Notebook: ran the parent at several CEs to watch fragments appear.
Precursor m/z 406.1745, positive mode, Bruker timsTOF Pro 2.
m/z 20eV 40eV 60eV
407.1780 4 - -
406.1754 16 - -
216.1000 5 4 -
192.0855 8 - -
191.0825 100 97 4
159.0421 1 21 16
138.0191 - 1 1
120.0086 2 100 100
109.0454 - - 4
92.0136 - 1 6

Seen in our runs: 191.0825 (C10H11N2O2+) tops the low-energy scan, 120.0086 (C6H2NO2+) tops the high-energy scan.
ADDUCT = [M+H]+
FORMULA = C21H22F3N3O2
SMILES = c1cc(C(F)(F)F)ccc1CN(C(=O)c1c[nH]c(C(=O)N2CCCC2)c1)C1CC1
